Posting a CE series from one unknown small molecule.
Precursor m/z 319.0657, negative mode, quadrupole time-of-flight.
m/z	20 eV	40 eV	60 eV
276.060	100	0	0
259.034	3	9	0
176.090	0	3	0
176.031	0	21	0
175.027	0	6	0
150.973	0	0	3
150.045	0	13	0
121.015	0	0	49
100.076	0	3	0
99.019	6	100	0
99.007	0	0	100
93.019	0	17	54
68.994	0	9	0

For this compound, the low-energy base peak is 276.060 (C10H9F3N3O3-) and the high-energy base peak is 99.007 (C2H2F3O-).
Ion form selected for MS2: [M-H]-
For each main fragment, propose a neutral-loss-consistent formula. 276.060 C10H9F3N3O3-, 99.019 C3H3N2O2-, 99.007 C2H2F3O-
Give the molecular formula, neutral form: C11H11F3N4O4
Structure, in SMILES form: NC(=O)C(NC(=O)c1ccc(OCC(F)(F)F)nc1)C(N)=O
Annotated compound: 2-{[6-(2,2,2-trifluoroethoxy)pyridin-3-yl]formamido}propanediamide
